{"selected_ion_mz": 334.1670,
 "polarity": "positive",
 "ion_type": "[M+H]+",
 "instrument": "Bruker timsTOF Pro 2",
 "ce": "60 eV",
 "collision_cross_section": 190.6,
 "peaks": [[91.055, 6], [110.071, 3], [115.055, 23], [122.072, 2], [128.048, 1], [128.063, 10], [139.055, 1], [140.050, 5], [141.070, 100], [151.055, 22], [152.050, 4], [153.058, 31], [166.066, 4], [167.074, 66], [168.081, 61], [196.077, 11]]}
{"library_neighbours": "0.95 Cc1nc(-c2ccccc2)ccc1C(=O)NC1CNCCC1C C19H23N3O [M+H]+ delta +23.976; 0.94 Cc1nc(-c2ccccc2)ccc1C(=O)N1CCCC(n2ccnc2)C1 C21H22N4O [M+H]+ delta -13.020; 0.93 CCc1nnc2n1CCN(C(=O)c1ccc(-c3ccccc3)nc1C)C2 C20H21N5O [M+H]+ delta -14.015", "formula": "C19H19N5O", "precursor_ion": "C19H20N5O+", "fragments": "196.077 C13H10NO+; 168.081 C12H10N+; 167.074 C12H9N+; 166.066 C12H8N+; 153.058 C11H7N+; 152.050 C11H6N+; 151.055 C12H7+", "smiles": "Cc1nc(-c2ccccc2)ccc1C(=O)NCc1nnc2n1CCC2"}
